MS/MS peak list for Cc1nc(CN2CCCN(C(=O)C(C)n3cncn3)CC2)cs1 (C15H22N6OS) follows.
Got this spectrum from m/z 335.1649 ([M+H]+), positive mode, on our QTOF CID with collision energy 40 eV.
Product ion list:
m/z (Th)	int	Ion
70.9959	211
96.0573	43	C4H6N3+
98.0847	39	C5H10N2+
99.0928	57	C5H11N2+
112.0220	999	C5H6NS+
CCS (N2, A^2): 172.1
